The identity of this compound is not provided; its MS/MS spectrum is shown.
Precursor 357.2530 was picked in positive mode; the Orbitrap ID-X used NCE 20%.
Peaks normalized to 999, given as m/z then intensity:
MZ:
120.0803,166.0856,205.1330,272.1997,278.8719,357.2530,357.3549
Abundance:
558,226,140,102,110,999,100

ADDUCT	[M+H-H2O]+
FORMULA	C22H34N2O3
GROUPS	amide, alcohol, benzene ring
SMILES	CC(CO)NC(=O)C(Cc1ccccc1)NC(=O)C1CCC(C(C)C)CC1
